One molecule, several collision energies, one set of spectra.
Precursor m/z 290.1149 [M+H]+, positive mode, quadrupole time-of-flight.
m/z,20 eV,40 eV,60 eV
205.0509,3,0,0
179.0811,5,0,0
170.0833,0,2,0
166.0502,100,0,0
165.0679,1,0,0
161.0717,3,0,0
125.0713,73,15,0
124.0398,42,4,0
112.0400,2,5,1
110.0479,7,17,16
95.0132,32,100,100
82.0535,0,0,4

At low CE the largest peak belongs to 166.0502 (C8H8NO3+); by high CE, 95.0132 (C5H3O2+) is largest.
Elemental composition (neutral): C14H15N3O4. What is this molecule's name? 3-[(furan-3-yl)formamido]-N-(2-methoxypyridin-3-yl)propanamide. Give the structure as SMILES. COc1ncccc1NC(=O)CCNC(=O)c1ccoc1.
